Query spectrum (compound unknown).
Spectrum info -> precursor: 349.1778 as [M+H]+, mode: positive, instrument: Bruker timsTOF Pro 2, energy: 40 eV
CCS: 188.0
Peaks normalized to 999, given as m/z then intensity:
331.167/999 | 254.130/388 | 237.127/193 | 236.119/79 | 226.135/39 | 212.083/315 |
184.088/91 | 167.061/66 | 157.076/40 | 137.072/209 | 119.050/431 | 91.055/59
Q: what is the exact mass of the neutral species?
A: 348.1699
Q: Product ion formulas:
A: 331.167 C19H19N6+; 254.130 C15H16N3O+; 236.119 C15H14N3+; 212.083 C12H10N3O+; 184.088 C11H10N3+; 167.061 C11H7N2+; 119.050 C8H7O+; 91.055 C7H7+
Q: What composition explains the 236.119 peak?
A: C15H14N3+
Q: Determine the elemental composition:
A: C19H20N6O
Q: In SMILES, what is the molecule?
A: O=C(Nc1cc2n(n1)CCCC2)c1cccc(CNc2ccncn2)c1
